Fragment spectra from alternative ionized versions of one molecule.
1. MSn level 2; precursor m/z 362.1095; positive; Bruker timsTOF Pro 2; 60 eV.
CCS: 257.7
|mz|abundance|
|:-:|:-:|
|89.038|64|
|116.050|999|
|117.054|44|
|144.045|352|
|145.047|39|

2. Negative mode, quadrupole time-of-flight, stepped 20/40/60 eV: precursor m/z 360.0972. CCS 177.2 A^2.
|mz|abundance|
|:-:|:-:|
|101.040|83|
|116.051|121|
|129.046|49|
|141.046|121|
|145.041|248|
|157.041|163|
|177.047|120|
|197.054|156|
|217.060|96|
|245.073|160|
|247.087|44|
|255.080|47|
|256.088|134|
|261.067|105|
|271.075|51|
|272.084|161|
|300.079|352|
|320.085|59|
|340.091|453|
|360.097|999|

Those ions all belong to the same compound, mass 361.1022 from 362.1095 as [M+H]+; 361.1045 from 360.0972 as [M-H]-.
Formula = C18H14F3N3O2
Fragments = from the [M-H]- precursor, 340.091 C18H12F2N3O2-, 300.079 C18H10N3O2-, 197.054 C9H7F2N2O-, 157.041 C9H5N2O-, 145.041 C8H5N2O-
Smiles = O=C(Nc1ccccc1C(=O)NCC(F)(F)F)c1ccc2cc[nH]c2c1
